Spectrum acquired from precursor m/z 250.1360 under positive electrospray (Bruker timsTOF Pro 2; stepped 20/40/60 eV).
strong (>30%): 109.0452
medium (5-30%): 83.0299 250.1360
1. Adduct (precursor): [M+H]+
2. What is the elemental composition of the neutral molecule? C13H16FN3O
3. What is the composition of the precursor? C13H17FN3O+
4. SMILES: CC(C)(C)c1nnc(NCc2ccc(F)cc2)o1
